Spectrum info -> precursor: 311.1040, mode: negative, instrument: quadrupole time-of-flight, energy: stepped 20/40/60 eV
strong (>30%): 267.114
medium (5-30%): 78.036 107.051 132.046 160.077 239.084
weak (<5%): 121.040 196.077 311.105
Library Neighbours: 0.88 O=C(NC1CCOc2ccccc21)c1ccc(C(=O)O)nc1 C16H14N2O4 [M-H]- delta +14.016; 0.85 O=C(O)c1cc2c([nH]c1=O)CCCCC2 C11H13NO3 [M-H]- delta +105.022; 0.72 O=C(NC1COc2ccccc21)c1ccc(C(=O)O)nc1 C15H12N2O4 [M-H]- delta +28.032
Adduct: [M-H]-
Formula: C17H16N2O4
Fragments: 267.114 C16H15N2O2-; 239.084 C14H11N2O2-; 160.077 C10H10NO-; 132.046 C8H6NO-; 107.051 C7H7O-; 78.036 C5H4N-
Neutral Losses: CO2 (carbon dioxide) to 267.114
Smiles: Cc1cccc2c1OCCC2NC(=O)c1cccc(C(=O)O)n1
